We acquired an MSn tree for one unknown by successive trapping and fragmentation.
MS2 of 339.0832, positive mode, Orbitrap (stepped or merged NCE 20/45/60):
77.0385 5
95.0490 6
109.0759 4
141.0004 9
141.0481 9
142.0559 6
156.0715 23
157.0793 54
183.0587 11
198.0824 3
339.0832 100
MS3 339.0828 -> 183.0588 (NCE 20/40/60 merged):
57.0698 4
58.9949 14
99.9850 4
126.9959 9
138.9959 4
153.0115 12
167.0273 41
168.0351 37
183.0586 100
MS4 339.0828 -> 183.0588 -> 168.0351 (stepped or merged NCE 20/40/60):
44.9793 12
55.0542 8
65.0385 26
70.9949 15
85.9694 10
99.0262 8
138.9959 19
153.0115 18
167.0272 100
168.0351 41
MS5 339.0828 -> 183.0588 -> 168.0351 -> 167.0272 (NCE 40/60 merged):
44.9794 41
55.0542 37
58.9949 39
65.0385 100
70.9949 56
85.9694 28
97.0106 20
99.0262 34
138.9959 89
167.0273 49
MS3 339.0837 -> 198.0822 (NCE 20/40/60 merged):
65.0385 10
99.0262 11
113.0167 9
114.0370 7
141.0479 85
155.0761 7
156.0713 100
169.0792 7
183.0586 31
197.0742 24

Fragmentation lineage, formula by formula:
C15H19N2O3S2+ -(C7H8O2S)-> C8H11N2OS+ -(CH3)-> C7H8N2OS+ -(H)-> C7H7N2OS+
C15H19N2O3S2+ -(C6H5O2S)-> C9H14N2OS+
Adduct	[M+H]+
Formula	C15H18N2O3S2
Smiles	CC(C)(C)c1csc(NC(=O)CS(=O)(=O)c2ccccc2)n1
